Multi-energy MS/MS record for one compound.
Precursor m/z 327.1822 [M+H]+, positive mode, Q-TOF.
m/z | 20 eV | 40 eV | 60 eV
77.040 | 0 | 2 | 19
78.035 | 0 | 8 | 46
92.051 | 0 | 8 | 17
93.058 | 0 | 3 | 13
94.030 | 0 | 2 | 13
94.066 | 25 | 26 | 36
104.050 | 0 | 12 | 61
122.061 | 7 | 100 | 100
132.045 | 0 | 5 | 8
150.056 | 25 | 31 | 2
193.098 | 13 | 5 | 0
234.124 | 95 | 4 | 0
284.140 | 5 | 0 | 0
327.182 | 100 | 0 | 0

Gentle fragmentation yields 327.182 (C18H23N4O2+) as the main ion, while stronger fragmentation makes 122.061 (C7H8NO+) the main ion.
FRAGMENTS: 234.124 C12H16N3O2+; 193.098 C10H13N2O2+; 150.056 C8H8NO2+; 122.061 C7H8NO+; 104.050 C7H6N+; 94.066 C6H8N+; 94.030 C5H4NO+; 93.058 C6H7N+
FORMULA: C18H22N4O2
SMILES: CCOc1cccnc1C(=O)N1CCN(Cc2cccnc2)CC1
